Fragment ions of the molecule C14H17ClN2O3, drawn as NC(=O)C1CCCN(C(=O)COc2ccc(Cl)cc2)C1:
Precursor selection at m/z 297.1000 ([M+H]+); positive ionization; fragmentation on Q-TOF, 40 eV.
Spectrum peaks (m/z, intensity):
152.0709(100) C8H10NO2+
94.0655(74) C6H8N+
141.0103(58) C7H6ClO+
111.0002(37) C6H4Cl+
113.0155(32) C6H6Cl+
84.0811(23) C5H10N+
126.0912(18) C7H12NO+
124.0760(17) C7H10NO+
97.0889(14) C6H11N+
125.0835(13) C7H11NO+
96.0815(10) C6H10N+
77.0386(8) C6H5+
